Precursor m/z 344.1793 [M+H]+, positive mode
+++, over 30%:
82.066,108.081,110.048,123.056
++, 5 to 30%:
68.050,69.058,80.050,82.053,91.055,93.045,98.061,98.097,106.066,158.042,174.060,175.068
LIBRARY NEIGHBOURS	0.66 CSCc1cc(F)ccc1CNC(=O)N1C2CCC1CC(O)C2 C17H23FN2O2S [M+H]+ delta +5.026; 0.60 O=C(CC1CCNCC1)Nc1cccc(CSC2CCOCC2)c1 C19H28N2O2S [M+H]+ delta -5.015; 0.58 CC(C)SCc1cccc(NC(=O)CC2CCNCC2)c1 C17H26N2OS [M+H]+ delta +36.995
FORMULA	C16H23F2N3O3
FRAGMENTS	175.068 C7H9F2N2O+; 110.048 C5H6N2O+; 82.066 C5H8N+
SMILES	CCON1CCC(CC(=O)Nc2cccc(OCC(F)F)n2)CC1
NAME	N-[6-(2,2-difluoroethoxy)pyridin-2-yl]-2-(1-ethoxypiperidin-4-yl)acetamide
INSTRUMENT	Bruker timsTOF Pro 2
COLLISION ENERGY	60 eV
CCS	181.7
